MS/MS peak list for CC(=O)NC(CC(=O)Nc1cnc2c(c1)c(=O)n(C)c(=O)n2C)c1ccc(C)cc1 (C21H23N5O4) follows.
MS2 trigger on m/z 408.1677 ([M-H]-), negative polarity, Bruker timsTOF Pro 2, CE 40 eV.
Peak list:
big peaks (>30%): 205.0735 | mid-size peaks (5-30%): 190.0497 366.1570 | small peaks (<5%): 349.1310
Ion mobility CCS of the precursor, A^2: 207.3
